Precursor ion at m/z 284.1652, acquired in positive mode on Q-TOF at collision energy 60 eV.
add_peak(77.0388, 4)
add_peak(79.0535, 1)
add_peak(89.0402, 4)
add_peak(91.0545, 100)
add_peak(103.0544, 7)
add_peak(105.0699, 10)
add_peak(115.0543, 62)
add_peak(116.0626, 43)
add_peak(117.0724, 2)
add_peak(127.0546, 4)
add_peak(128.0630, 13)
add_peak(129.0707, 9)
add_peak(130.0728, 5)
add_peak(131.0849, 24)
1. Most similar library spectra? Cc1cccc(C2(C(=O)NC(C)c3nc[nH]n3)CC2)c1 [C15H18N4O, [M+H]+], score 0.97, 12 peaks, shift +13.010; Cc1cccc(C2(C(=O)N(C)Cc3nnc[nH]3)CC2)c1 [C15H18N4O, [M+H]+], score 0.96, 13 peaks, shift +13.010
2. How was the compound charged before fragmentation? [M+H-H2O]+
3. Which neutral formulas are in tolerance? C18H23NO3 (+2.3 ppm), C13H24ClN5O (+5.1 ppm), C16H20FN5 (-5.9 ppm), C11H20FN7O2 (+7.4 ppm); 17 CHNOPSFCl formulas within 10 ppm
4. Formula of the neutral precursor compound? C18H23NO3
5. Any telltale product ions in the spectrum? 91.0545 = benzyl/tropylium, 77.0388 = phenyl
6. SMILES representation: O=C(O)C1CCCC(C(=O)NCc2ccc(C3CC3)cc2)C1
